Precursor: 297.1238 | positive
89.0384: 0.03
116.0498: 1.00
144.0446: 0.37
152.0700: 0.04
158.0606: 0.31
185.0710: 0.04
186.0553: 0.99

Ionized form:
[M+H-NH3]+
So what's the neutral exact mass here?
313.1426
Formula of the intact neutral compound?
C17H19N3O3
Assign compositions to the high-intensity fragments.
186.0553 C11H8NO2+, 144.0446 C9H6NO+, 116.0498 C8H6N+
SMILES:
c1(-c2nc(C(=O)NC3CCC(C(N)=O)C3)c(C)o2)ccccc1
Instrument:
Bruker timsTOF Pro 2
Energy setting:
40 eV
CCS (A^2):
165.9
